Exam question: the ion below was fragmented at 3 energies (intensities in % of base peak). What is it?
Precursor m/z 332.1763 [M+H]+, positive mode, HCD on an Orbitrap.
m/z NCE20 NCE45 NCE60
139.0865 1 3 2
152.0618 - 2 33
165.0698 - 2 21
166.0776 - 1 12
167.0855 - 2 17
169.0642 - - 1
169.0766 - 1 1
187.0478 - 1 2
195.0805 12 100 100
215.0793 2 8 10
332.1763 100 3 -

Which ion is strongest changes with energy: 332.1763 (C21H22N3O+) at the low end, 195.0805 (C14H11O+) at the high end.
Which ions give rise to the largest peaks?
195.0805 C14H11O+; 167.0855 C13H11+; 166.0776 C13H10+; 165.0698 C13H9+
Proposed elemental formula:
C21H21N3O
Identify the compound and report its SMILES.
Cn1nc2c(c1NC(=O)c1ccc(Cc3ccccc3)cc1)CCC2
